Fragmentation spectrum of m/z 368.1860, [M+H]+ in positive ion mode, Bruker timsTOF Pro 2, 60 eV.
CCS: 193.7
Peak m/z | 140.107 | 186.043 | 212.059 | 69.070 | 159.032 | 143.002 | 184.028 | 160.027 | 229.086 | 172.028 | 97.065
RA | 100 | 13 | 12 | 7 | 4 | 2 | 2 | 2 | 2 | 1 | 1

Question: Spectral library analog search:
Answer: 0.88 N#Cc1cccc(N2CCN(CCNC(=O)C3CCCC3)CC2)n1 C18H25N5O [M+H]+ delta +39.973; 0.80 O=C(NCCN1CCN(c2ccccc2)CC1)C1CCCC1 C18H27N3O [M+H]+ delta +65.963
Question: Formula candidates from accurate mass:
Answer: C12H23F2N7O4 (+2.1 ppm), C17H26ClN5O2 (+3.3 ppm), C12H27Cl2N9 (+5.7 ppm), C20H22FN5O (-5.8 ppm), C19H29NO4S (-8.2 ppm); 52 CHNOPSFCl formulas within 10 ppm
Question: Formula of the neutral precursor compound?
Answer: C17H26ClN5O2
Question: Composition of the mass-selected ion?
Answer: C17H27ClN5O2+
Question: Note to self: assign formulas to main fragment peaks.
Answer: 212.059 C9H11ClN3O+; 186.043 C7H9ClN3O+; 140.107 C8H14NO+
Question: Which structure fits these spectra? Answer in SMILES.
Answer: COc1ncc(Cl)c(N2CCN(CCNC(=O)C3CCCC3)CC2)n1
